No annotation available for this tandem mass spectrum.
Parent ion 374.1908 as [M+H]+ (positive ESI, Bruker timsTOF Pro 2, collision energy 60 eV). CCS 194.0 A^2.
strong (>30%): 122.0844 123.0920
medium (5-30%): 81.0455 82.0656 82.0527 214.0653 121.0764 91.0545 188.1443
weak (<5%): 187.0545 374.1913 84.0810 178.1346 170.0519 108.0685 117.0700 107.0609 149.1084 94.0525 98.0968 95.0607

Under [M+H]+, neutral M equals 374.1908 - 1.0073 = 373.1835 Da.
With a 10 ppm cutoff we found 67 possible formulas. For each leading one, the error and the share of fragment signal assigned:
C15H22F3N7O -0.7 ppm, 100%
C13H27N9S2 +1.2 ppm, 100%
C18H21F2N7 +2.3 ppm, 100%
C20H27N3O2S +3.0 ppm, 100%
Fragment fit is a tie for C20H27N3O2S and C13H27N9S2. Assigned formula C20H27N3O2S (+3.0 ppm, RDBE 9).
Can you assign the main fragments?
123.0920 C7H11N2+, loss of C13H17NO2S
122.0844 C7H10N2+, loss of C13H18NO2S
121.0764 C7H9N2+, loss of C13H19NO2S
91.0545 C7H7+, loss of C13H21N3O2S; benzyl/tropylium
82.0656 C5H8N+, loss of C15H20N2O2S
82.0527 C4H6N2+, loss of C16H22NO2S
81.0455 C4H5N2+, loss of C16H23NO2S
Fragment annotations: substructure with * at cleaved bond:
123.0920 *c1cn2c(n1)CCCC2
122.0844 *c1cn2c(n1)CCCC2
121.0764 *c1cn2c(n1)CCCC2
91.0545 *Cc1ccccc1
Pretty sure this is 1-{5H,6H,7H,8H-imidazo[1,2-a]pyridine-2-sulfonyl}-4-(2-phenylethyl)piperidine, C20H27N3O2S, SMILES O=S(=O)(c1cn2c(n1)CCCC2)N1CCC(CCc2ccccc2)CC1.
